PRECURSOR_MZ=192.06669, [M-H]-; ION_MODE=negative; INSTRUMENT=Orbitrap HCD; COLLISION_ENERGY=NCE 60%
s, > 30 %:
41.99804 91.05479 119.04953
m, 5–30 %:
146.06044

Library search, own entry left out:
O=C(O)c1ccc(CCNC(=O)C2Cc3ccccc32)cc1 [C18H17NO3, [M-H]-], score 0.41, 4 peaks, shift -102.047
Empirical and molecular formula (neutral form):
C10H11NO3
What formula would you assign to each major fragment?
146.06044 C9H8NO-, 91.05479 C7H7-, 41.99804 CNO-
Substructure-indicative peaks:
41.99804 = cyanate
How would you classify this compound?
Organic acids and derivatives > Carboxylic acids and derivatives
Compound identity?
4-Methylhippuric acid
Annotation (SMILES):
O=C(NCC(=O)O)c1ccc(C)cc1
